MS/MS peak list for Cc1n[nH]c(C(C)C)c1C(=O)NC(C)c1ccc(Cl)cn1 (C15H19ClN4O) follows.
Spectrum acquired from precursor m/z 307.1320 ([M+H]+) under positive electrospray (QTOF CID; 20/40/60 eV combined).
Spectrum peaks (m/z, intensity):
peaks:
  83.0611: 4  # C4H7N2+
  95.0609: 3
  109.0403: 4  # C5H5N2O+
  123.0558: 6
  123.0922: 4  # C7H11N2+
  133.0765: 3  # C8H9N2+
  135.0558: 4  # C7H7N2O+
  136.0632: 4
  140.0266: 9  # C7H7ClN+
  151.0872: 100  # C8H11N2O+
  157.0532: 2  # C7H10ClN2+
  307.1328: 3  # C15H20ClN4O+
